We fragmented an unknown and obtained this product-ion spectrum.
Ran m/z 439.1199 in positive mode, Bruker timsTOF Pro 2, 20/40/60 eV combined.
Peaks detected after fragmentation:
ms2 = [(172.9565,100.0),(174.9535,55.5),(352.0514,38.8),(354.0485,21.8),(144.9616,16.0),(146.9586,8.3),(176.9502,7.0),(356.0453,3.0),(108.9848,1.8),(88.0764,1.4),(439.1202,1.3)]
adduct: [M+H]+
neutral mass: 438.1113
precursor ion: C21H25Cl2N2O4+
fragments: 352.0514 C17H16Cl2NO3+, 172.9565 C7H3Cl2O+, 144.9616 C6H3Cl2+
neutral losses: C4H9NO (morpholine) to 352.0514
formula: C21H24Cl2N2O4
rdbe: 10
groups: amide; methoxy; tertiary amine; benzene ring; morpholine; aryl chloride
smiles: COc1ccc(C(CNC(=O)c2cccc(Cl)c2Cl)N2CCOCC2)cc1OC
